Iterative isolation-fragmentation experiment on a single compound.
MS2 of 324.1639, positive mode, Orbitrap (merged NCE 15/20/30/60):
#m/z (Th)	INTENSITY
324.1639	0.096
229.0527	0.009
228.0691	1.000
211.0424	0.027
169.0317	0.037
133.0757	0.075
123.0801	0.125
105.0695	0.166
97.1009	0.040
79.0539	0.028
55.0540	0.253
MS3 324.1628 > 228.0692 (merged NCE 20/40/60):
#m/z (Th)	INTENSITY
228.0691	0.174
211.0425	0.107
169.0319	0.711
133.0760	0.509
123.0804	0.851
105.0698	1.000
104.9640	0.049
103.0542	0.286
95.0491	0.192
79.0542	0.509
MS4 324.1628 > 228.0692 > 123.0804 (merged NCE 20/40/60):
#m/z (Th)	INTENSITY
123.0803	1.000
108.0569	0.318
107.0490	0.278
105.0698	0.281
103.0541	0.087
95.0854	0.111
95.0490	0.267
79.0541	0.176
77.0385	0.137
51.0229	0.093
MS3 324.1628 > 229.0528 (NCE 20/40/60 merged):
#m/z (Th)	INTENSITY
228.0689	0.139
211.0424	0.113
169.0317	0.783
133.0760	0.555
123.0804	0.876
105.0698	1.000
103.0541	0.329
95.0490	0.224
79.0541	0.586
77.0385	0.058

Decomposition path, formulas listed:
C17H26NO3S+ -(C7H12)-> C10H14NO3S+ -(C2H3NO2S)-> C8H11O+
ADDUCT: [M+H]+
FORMULA: C17H25NO3S
SMILES: Cc1ccc(S(=O)(=O)CC(=O)NC2CCCCCC2)cc1C
